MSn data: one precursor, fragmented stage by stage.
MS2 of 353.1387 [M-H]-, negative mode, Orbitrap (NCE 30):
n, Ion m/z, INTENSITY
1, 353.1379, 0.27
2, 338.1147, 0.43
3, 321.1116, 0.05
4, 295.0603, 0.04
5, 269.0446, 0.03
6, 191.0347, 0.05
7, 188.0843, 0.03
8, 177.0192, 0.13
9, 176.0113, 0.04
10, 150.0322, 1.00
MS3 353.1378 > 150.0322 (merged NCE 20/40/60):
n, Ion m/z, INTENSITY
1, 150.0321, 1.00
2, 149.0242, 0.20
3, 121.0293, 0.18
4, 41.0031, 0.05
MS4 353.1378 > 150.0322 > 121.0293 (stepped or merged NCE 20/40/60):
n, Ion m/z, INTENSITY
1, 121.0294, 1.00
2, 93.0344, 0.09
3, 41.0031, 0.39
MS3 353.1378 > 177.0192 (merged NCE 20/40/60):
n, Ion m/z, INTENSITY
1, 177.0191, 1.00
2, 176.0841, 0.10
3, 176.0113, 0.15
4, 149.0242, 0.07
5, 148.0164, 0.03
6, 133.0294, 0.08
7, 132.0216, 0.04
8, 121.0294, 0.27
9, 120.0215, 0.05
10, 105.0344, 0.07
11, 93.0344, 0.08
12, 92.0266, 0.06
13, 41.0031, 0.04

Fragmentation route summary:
C21H21O5- -(C13H15O2)-> C8H6O3- -(CHO)-> C7H5O2-
C21H21O5- -(C12H16O)-> C9H5O4-
Top-ranked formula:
C21H22O5
What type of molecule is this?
Phenylpropanoids and polyketides > Linear 1,3-diarylpropanoids > Chalcones and dihydrochalcones
Compound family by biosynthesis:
Shikimates and Phenylpropanoids; Flavonoids
Library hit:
Licochalcone D
Translate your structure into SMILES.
COc1c(C=CC(=O)c2ccc(O)c(CC=C(C)C)c2)ccc(O)c1O
What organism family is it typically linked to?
Fabaceae
